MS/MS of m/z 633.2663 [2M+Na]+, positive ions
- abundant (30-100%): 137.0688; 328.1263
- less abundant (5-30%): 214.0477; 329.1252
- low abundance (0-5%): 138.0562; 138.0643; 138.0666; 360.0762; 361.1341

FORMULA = C15H19N3O4
NAME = 2-hydroxy-N-(2-oxopiperidin-3-yl)-5-propanamidobenzamide
SMILES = CCC(=O)Nc1ccc(O)c(C(=O)NC2CCCNC2=O)c1
INSTRUMENT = Bruker timsTOF Pro 2
COLLISION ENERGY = 60 eV
CCS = 233.3
